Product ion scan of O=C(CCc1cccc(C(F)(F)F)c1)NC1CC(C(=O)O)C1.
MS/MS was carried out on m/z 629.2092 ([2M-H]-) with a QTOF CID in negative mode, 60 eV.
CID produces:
strong (>30%): 216.064 [C10H9F3NO-] 314.101 [C15H15F3NO3-]
medium (5-30%): 242.080 [C12H11F3NO-] 270.111 [C14H15F3NO-] 97.029 [C5H5O2-]
Collision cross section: 242.7
